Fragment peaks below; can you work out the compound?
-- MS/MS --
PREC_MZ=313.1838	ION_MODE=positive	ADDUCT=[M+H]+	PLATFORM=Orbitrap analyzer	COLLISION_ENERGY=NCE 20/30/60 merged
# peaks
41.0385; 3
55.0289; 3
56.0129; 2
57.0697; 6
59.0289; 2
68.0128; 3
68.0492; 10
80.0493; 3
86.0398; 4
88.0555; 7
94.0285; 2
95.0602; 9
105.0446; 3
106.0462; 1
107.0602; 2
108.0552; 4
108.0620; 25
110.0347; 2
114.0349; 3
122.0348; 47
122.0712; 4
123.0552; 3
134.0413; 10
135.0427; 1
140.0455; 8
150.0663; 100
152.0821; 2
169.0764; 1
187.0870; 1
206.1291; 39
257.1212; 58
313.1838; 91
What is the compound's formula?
C15H22F2N4O
What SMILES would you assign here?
c1nn(C(C)CC)c(C2CC2)c1NC(=O)N1CCC(F)(F)C1
Proposed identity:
N-[1-(butan-2-yl)-5-cyclopropyl-1H-pyrazol-4-yl]-3,3-difluoropyrrolidine-1-carboxamide
